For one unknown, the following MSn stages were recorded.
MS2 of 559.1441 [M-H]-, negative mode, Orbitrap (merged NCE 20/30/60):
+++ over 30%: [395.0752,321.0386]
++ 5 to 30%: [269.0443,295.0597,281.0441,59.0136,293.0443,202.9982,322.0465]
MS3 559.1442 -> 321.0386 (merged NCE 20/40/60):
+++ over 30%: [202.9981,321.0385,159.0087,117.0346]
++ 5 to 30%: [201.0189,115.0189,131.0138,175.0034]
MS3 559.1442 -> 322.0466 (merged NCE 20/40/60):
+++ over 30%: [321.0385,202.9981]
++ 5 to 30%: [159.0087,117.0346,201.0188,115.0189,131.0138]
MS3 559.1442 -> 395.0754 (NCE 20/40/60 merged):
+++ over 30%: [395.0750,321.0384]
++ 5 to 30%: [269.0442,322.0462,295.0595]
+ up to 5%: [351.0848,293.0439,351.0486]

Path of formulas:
C27H27O13- -(C9H18O7)-> C18H9O6-
C27H27O13- -(C9H17O7)-> C18H10O6-
C27H27O13- -(C6H12O5)-> C21H15O8-
1. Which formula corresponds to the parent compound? C27H28O13
2. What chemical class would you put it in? Flavonoid glycosides
3. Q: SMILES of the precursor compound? CC1OC(c2c(O)cc3oc(-c4ccc(O)cc4)cc(=O)c3c2O)C(OC2OC(C)C(O)C(O)C2O)C(O)C1=O
4. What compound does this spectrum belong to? Apimaysin
5. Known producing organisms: Zea mays
